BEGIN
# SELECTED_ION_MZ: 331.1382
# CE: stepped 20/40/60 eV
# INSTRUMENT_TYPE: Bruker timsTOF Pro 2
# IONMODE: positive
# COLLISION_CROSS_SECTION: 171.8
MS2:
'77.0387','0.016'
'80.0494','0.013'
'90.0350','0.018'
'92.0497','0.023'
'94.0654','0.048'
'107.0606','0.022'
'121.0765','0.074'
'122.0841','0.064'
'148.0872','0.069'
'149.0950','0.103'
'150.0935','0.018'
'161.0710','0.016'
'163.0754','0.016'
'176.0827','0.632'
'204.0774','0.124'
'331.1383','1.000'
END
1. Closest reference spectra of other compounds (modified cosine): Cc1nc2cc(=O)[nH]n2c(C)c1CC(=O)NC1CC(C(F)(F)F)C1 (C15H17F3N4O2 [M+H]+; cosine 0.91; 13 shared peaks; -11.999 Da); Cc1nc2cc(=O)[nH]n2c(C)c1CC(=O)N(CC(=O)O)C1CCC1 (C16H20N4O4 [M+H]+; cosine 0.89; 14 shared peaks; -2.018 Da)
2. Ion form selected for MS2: [M+H]+
3. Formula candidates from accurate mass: C14H17F3N4O2 (+1.7 ppm), C16H26O3S2 (-4.3 ppm), C16H18N4O4 (-5.7 ppm), C13H25Cl2FN2O2 (+9.7 ppm); 58 CHNOPSFCl formulas within 10 ppm
4. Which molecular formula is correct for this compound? C14H17F3N4O2
5. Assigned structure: Cc1nc2cc(=O)[nH]n2c(C)c1CC(=O)N(C)CCC(F)(F)F
6. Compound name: 2-{5,7-dimethyl-2-oxo-1H,2H-pyrazolo[1,5-a]pyrimidin-6-yl}-N-methyl-N-(3,3,3-trifluoropropyl)acetamide
